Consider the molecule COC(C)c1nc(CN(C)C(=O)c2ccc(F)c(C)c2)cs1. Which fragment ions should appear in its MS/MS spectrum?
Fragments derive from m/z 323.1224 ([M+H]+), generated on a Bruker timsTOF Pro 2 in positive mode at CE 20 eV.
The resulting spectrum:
Mass	intensity [%]
291.097	100
156.048	83
137.040	31
323.123	17
193.048	3
154.056	3
Ion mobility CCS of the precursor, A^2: 175.8
